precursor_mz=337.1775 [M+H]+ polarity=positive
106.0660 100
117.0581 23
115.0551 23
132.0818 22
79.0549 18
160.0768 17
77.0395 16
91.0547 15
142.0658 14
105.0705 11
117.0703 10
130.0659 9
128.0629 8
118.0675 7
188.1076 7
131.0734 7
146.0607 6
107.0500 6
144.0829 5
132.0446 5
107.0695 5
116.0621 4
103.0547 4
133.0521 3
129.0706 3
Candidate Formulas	C20H23F3O (+0.4 ppm), C18H20N6O (+1.1 ppm), C17H24F4O2 (-3.0 ppm), C17H25ClN4O (-4.4 ppm), C14H26ClFN4O2 (-7.8 ppm); 41 CHNOPSFCl formulas within 10 ppm
Formula	C18H20N6O
Fragments	160.0768 C10H10NO+, 142.0658 C10H8N+, 132.0818 C9H10N+, 117.0581 C8H7N+, 106.0660 C7H8N+, 91.0547 C7H7+, 79.0549 C6H7+, 77.0395 C6H5+
Name	N-{3-[({1-methyl-1H-pyrazolo[3,4-d]pyrimidin-4-yl}amino)methyl]phenyl}cyclobutanecarboxamide
Smiles	Cn1ncc2c(NCc3cccc(NC(=O)C4CCC4)c3)ncnc21
Instrument	Bruker timsTOF Pro 2
Collision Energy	60 eV
Ccs	182.7
